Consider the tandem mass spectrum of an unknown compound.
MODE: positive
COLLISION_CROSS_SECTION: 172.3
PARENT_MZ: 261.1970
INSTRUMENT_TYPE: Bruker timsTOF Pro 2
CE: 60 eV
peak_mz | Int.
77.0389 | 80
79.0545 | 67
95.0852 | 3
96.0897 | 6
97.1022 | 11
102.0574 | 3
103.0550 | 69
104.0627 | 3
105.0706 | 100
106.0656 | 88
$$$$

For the [M+H]+ case the neutral comes to 261.1970 - 1.0073 = 260.1897 Da.
6 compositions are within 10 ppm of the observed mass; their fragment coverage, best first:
C16H24N2O +3.3 ppm, 97%
C9H21FN8 +9.2 ppm, 19%
C14H29O2P -3.0 ppm, 3%
Best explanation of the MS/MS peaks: C16H24N2O (+3.3 ppm, RDBE 6).
Explaining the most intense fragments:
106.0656 C7H8N+, loss of C9H17NO
105.0706 C8H9+, loss of C8H16N2O
103.0550 C8H7+, loss of C8H18N2O
79.0545 C6H7+, loss of C10H18N2O
77.0389 C6H5+, loss of C10H20N2O; phenyl
Assigned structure NC(CC(=O)NCC1CCCCC1)c1ccccc1; molecular formula C16H24N2O.
